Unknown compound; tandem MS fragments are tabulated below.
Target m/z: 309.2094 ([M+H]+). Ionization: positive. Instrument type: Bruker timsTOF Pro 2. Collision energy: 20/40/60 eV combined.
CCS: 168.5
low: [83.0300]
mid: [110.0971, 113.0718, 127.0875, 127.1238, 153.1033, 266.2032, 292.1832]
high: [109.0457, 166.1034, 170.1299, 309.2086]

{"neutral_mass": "308.2012", "precursor_ion": "C16H26FN4O+", "diagnostic_ions": "109.0457 = fluorobenzyl", "formula": "C16H25FN4O", "groups": "tertiary amine, urea, benzene ring, piperidine, aryl fluoride", "smiles": "C(CN(C)Cc1ccc(F)cc1)N1CCC(NC(N)=O)CC1"}
